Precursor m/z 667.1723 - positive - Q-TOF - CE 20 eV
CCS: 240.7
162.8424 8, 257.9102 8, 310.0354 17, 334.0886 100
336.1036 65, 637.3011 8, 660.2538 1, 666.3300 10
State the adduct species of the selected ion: [2M+H]+. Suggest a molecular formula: C17H16FNO3S.
